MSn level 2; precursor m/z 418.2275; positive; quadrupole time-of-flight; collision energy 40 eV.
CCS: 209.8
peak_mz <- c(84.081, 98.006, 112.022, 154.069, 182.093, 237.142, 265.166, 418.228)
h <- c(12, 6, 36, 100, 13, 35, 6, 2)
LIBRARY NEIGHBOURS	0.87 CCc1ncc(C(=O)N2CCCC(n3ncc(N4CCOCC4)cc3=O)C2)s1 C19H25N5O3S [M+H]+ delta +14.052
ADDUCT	[M+H]+
FORMULA	C21H31N5O2S
FRAGMENTS	265.166 C13H21N4O2+, 237.142 C13H21N2S+, 182.093 C8H12N3O2+, 154.069 C8H12NS+, 112.022 C5H6NS+, 98.006 C4H4NS+, 84.081 C5H10N+
SMILES	CC(C)Cc1ncc(CN2CCCC(n3ncc(N4CCC(O)C4)cc3=O)C2)s1
